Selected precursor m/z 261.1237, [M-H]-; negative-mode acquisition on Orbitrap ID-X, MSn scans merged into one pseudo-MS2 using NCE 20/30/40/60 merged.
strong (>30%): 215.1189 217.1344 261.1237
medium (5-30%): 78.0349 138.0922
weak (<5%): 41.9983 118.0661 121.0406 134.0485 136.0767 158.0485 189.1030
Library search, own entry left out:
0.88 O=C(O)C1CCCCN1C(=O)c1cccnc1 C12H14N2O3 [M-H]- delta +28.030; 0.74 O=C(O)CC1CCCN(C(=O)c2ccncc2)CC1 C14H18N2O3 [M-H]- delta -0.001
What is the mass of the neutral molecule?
262.1317
MolecularFormula:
C14H18N2O3
Which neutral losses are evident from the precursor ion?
CO2 (carbon dioxide) to 217.1344; CH2O2 (formic acid (or H2O + CO)) to 215.1189
Characteristic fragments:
41.9983 = cyanate
Suggested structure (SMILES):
O=C(O)CCC1CCCN(C(=O)c2cccnc2)C1
What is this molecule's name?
3-[1-(pyridine-3-carbonyl)piperidin-3-yl]propanoic acid
